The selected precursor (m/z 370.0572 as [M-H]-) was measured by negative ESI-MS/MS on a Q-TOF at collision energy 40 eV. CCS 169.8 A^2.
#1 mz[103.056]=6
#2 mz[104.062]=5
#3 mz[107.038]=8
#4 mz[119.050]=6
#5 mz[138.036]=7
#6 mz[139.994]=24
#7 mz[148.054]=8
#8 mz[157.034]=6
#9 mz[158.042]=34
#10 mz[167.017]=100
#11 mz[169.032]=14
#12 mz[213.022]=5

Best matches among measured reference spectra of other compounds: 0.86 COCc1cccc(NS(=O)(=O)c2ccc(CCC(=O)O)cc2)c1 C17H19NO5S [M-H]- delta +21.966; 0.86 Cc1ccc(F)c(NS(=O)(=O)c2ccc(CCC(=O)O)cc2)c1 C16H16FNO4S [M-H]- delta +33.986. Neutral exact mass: 371.0639. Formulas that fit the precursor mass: C10H15ClFN5O7 (+0.2 ppm), C9H15F2N7O3S2 (-0.3 ppm), C16H15F2NO5S (+1.6 ppm), C18H17Cl2F2NO (-2.8 ppm), C12H15F2NO10 (-5.2 ppm); 143 CHNOPSFCl formulas within 10 ppm. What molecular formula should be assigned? C16H15F2NO5S. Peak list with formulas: 167.017 C8H7O2S-; 158.042 C7H6F2NO-; 139.994 C6H4O2S-; 138.036 C7H5FNO-; 107.038 C6H5NO-. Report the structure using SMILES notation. O=C(O)CCc1ccc(S(=O)(=O)Nc2ccc(OC(F)F)cc2)cc1.
